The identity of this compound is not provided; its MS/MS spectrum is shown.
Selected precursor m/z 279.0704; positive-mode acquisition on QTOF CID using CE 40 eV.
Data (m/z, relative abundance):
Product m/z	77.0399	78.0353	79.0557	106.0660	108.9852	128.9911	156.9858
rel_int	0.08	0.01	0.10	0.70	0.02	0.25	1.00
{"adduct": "[M+H]+", "neutral_mass": "278.0622", "fragments": "156.9858 C7H3ClFO+; 128.9911 C6H3ClF+", "formula": "C14H12ClFN2O", "groups": "amide; benzene ring; pyridine; aryl fluoride; aryl chloride", "smiles": "Cc1cccnc1CNC(=O)c1cc(Cl)ccc1F"}
